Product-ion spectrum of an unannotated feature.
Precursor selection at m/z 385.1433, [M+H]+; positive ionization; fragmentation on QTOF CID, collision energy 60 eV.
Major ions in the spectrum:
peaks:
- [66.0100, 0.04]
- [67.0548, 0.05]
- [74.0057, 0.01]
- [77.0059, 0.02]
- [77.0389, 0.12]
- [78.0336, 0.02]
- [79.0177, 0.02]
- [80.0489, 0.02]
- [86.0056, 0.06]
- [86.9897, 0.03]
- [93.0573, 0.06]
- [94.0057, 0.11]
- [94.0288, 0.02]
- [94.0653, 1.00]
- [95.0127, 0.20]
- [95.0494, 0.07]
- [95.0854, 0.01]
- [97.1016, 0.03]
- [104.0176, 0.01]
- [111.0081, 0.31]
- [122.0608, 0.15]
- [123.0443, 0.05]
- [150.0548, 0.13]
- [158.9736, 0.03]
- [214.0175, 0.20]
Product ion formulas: 111.0081 C5H3O3+, 95.0127 C5H3O2+, 94.0653 C6H8N+. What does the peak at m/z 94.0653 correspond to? C6H8N+. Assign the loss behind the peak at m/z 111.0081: C12H22N2O3S. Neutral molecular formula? C17H24N2O6S. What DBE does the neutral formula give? 7. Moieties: ester, amide, sulfonamide, furan. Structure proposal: O=C(COC(=O)c1ccc(S(=O)(=O)NC2CC2)o1)NC1CCCCCC1.
